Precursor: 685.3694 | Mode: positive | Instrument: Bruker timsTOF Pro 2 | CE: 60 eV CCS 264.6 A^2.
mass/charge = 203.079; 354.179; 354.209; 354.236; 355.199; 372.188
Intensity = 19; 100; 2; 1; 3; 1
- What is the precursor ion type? [2M+Na]+
- Anyone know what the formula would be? C18H25N3O3
- SMILES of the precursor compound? O=C(O)C1CC2CCCCC2N1C(=O)c1ccn(C2CCCC2)n1
